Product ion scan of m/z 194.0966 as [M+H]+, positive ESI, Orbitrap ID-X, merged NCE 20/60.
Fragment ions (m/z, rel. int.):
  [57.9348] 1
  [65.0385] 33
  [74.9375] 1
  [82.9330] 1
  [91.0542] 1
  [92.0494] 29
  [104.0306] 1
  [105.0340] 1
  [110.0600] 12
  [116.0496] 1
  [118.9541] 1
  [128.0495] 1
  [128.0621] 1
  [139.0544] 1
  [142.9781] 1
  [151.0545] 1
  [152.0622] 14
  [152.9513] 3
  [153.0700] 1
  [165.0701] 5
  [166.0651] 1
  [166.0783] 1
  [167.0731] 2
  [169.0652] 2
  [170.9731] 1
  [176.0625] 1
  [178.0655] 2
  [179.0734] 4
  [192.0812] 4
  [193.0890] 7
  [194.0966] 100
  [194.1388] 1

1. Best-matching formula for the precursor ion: C14H12N+
2. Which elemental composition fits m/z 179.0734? C13H9N+
3. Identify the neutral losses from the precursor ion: CH3 (a methyl radical) to 179.0734
4. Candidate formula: C14H11N
5. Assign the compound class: Organoheterocyclic compounds > Pyridines and derivatives > Methylpyridines
6. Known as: MPEP
7. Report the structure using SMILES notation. Cc1cccc(C#Cc2ccccc2)n1
